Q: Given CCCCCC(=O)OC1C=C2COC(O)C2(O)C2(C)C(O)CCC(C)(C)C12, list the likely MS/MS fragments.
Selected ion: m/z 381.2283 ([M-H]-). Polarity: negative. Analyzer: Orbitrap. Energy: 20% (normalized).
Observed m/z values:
115.0761	999	C6H11O2-
237.1488	64	C14H21O3-
265.1433	30	C15H21O4-
